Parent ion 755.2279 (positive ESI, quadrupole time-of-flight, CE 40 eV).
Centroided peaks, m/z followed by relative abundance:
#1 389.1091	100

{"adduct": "[2M+Na]+", "formula": "C18H17F3N2O3", "precursor_ion": "C36H34F6N4NaO6+", "rdbe": "10"}
